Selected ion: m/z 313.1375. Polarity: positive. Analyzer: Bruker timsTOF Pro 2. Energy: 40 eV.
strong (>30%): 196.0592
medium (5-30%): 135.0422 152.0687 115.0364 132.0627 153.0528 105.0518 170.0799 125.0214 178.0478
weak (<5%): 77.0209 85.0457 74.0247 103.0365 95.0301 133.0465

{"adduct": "[M+H]+", "formula": "C12H19F3N2O4", "name": "N-[(1,4-dioxan-2-yl)methyl]-4-hydroxy-4-(trifluoromethyl)piperidine-1-carboxamide", "smiles": "C1COCC(CNC(=O)N2CCC(O)(C(F)(F)F)CC2)O1"}
